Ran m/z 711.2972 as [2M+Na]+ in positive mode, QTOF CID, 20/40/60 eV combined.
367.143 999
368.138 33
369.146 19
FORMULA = C19H21FN2O3
PRECURSOR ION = C38H42F2N4NaO6+
FRAGMENTS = 367.143 C19H21FN2NaO3+
